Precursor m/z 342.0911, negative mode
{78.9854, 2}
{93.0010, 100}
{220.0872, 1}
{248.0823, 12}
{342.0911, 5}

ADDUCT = [M-H]-
FORMULA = C17H17N3O3S
PRECURSOR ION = C17H16N3O3S-
FRAGMENTS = 248.0823 C15H10N3O-, 93.0010 C2H5O2S-
SMILES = CS(=O)(=O)CC(=O)NCc1ccc(-n2cnc3ccccc32)cc1
INSTRUMENT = Orbitrap ID-X
COLLISION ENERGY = NCE 20
